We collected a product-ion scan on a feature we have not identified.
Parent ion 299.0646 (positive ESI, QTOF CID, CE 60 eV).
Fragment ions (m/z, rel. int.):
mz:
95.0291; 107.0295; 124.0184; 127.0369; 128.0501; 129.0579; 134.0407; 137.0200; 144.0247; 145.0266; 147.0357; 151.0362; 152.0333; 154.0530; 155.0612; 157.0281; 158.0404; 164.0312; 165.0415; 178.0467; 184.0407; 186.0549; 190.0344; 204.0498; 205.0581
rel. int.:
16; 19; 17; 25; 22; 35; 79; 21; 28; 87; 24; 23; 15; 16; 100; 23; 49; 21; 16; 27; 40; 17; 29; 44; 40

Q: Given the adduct [M+H]+, what is the neutral mass? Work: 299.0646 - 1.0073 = 298.0573 Da.
Against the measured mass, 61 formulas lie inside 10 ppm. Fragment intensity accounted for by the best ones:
C13H9F3N2O3 +2.7 ppm, 100%
C13H12F2N2O2S -4.8 ppm, 100%
C7H10F3N6O2P +6.1 ppm, 100%
Result: C13H9F3N2O3 (+2.7 ppm, RDBE 9). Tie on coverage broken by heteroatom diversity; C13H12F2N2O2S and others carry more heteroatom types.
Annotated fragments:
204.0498 C11H6F2N2+, loss of C2H4FO3
154.0530 C10H6N2+, loss of C3H4F3O3
145.0266 C7H4F3+, loss of C6H6N2O3
107.0295 C7H4F+, loss of C6H6F2N2O3
Result: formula C13H9F3N2O3, SMILES Cc1cc(=O)c(C(=O)O)nn1-c1ccccc1C(F)(F)F
